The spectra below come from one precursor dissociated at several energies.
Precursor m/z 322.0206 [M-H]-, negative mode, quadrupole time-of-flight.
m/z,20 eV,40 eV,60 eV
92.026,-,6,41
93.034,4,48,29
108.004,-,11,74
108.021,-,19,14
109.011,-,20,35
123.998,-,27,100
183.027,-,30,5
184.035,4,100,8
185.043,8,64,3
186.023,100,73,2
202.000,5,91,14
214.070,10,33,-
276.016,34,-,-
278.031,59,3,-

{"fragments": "278.031 C13H12NO2S2-, 276.016 C13H10NO2S2-, 202.000 C7H8NO2S2-, 185.043 C12H9S-, 184.035 C12H8S-, 183.027 C12H7S-, 123.998 C6H4OS-, 108.004 C6H4S-", "formula": "C14H13NO4S2", "smiles": "CNS(=O)(=O)c1ccc(Sc2ccccc2C(=O)O)cc1"}
